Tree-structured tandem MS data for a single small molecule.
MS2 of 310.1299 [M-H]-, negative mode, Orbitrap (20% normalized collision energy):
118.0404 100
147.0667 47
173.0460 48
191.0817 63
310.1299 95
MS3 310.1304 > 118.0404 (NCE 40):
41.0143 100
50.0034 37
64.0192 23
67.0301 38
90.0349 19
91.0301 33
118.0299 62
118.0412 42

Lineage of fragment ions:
C16H16N5O2- -(C10H12N2O2)-> C6H4N3-
{"formula": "C16H17N5O2", "smiles": "COc1ccc(CNC(=O)NCc2nnc3ccccn23)cc1"}
